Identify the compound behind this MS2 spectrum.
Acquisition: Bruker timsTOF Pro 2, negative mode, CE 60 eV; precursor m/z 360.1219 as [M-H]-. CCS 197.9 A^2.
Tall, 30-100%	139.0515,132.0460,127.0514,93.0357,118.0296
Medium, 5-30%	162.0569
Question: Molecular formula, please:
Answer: C17H19N3O6
Question: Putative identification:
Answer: 2-(4-{2-ethyl-1,3-dioxo-octahydroimidazo[1,5-a]pyrazine-7-carbonyl}phenoxy)acetic acid
Question: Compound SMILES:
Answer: CCN1C(=O)C2CN(C(=O)c3ccc(OCC(=O)O)cc3)CCN2C1=O
